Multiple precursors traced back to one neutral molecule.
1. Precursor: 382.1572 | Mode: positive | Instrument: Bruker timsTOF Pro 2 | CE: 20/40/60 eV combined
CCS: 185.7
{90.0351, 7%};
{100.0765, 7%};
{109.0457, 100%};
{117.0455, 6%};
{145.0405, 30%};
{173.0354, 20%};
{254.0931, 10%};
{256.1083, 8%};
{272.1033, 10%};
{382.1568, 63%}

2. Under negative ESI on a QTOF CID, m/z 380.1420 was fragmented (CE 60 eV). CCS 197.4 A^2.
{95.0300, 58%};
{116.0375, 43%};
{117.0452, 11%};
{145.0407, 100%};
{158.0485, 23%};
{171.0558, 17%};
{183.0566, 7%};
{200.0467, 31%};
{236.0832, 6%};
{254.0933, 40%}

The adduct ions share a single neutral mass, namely 381.1499 from 382.1572 as [M+H]+, 381.1493 from 380.1420 as [M-H]-.
formula: C21H20FN3O3
fragments: from the [M+H]+ precursor, 272.1033 C14H14N3O3+; 256.1083 C14H14N3O2+; 109.0457 C7H6F+; 100.0765 C5H10NO+
smiles: c1cc(COC2CCN(C(=O)c3n[nH]c4ccccc4c3=O)CC2)ccc1F
